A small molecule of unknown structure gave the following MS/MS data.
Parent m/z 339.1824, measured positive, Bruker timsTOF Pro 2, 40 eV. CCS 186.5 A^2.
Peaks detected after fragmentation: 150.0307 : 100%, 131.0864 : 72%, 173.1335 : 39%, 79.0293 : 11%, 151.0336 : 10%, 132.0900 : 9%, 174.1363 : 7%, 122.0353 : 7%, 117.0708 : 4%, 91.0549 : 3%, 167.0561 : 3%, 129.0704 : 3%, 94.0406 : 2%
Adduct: [M+H]+
Formula: C19H22N4O2
Smiles: CC(C)c1ccc2c(c1)C(NC(=O)c1nccnc1C(N)=O)CCC2
